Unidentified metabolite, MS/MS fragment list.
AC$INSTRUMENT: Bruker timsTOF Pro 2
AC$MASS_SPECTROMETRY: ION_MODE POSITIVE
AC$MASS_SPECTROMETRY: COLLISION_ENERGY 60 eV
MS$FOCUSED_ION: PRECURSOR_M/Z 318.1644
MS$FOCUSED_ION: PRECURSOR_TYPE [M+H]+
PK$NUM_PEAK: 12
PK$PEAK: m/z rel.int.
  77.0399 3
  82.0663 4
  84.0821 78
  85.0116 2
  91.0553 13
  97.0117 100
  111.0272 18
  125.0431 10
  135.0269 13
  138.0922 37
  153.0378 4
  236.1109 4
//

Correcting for [M+H]+, the parent compound comes out at 318.1644 - 1.0073 = 317.1571 Da.
Filtering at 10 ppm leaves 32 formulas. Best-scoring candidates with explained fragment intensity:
C15H28NO2PS -2.2 ppm, 100%
C17H23N3OS +3.0 ppm, 100%
C14H21F2N3O3 +6.4 ppm, 100%
C10H20FN9S +7.8 ppm, 100%
C16H22F3NO2 -9.9 ppm, 99%
Coverage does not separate C17H23N3OS from C14H21F2N3O3; the formula is C17H23N3OS (+3.0 ppm, RDBE 8).
Proposed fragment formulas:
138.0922 C8H12NO+, loss of C9H12N2S
135.0269 C8H7S+, loss of C9H17N3O
111.0272 C6H7S+, loss of C11H17N3O
97.0117 C5H5S+, loss of C12H19N3O
84.0821 C5H10N+, loss of C12H14N2OS
Bond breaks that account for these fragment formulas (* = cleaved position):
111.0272 *CCc1cccs1
97.0117 *Cc1cccs1
84.0821 *CC1CCCN1*
Final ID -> Cc1cnn(CC2CCCN2C(=O)CCCc2cccs2)c1 | C17H23N3OS
Positional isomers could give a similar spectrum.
